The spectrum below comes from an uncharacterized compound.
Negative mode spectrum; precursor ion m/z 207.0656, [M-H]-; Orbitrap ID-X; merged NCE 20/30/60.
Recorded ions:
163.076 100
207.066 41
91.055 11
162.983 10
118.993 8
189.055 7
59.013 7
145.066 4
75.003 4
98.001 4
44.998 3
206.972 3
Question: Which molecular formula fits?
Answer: C11H12O4
Question: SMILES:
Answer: O=C(O)CC(Cc1ccccc1)C(=O)O
Question: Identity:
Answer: 2-benzylsuccinic acid
